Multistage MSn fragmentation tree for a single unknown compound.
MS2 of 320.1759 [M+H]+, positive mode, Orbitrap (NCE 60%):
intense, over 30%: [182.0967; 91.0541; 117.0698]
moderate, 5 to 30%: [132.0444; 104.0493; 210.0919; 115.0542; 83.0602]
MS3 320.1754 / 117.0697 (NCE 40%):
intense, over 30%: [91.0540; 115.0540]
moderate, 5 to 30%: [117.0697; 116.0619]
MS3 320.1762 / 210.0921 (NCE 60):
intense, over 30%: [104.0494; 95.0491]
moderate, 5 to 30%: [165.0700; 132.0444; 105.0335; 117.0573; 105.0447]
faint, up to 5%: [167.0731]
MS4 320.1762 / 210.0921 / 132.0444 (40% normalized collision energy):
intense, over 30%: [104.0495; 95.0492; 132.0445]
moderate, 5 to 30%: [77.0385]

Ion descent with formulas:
C20H22N3O+, minus C6H10N2 gives C14H12NO+, minus C6H6 gives C8H6NO+
Question: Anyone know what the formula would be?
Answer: C20H21N3O
Question: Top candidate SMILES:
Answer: Cc1nccn1CCC(C(N)=O)(c1ccccc1)c1ccccc1
Question: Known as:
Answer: Imidafenacin
